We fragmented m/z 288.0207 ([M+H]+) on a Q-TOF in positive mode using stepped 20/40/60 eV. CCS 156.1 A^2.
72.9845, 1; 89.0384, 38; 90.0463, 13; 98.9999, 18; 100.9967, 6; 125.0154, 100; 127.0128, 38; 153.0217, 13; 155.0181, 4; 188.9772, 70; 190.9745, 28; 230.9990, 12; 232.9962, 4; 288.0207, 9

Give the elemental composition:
C10H10ClN3O3S
What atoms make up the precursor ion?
C10H11ClN3O3S+
Label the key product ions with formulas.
188.9772 C7H6ClO2S+, 125.0154 C7H6Cl+, 90.0463 C7H6+, 89.0384 C7H5+
Write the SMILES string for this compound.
Cc1ccc(Cl)c(S(=O)(=O)Nc2nonc2C)c1
